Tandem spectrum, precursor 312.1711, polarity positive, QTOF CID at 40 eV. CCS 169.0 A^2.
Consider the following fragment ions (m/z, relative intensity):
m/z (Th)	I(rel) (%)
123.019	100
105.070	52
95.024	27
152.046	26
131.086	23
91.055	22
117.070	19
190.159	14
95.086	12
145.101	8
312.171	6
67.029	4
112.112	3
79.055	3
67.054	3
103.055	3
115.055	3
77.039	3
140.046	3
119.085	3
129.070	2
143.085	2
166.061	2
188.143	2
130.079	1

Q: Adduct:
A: [M+H]+
Q: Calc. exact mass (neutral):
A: 311.1634
Q: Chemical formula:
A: C18H21N3O2
Q: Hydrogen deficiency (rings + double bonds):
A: 10
Q: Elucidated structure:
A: CC1(c2ccccc2)CCCN(C(=O)c2ccc(=O)[nH]n2)CC1
